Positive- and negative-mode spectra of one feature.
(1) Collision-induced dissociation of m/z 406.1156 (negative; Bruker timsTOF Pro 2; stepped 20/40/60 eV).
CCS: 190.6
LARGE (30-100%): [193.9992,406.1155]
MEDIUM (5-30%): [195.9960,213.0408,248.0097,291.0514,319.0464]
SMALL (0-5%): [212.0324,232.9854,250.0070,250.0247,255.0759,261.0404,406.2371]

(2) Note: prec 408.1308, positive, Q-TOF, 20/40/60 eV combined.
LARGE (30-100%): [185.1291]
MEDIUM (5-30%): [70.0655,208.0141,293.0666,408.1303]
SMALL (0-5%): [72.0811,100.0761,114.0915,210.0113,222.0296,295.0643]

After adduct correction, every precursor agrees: 407.1229 from 406.1156 as [M-H]-; 407.1235 from 408.1308 as [M+H]+.
formula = C17H21ClF3N3O3
fragments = from the [M-H]- precursor, 319.0464 C13H11ClF3N2O2-; 291.0514 C12H11ClF3N2O-; 261.0404 C11H9ClF3N2-; 248.0097 C10H6ClF3NO-; 193.9992 C7H4ClF3N-
smiles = CC(C(=O)Nc1ccc(Cl)c(C(F)(F)F)c1)N(C)CC(=O)N1CCOCC1
name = N-[4-chloro-3-(trifluoromethyl)phenyl]-2-{methyl[2-(morpholin-4-yl)-2-oxoethyl]amino}propanamide
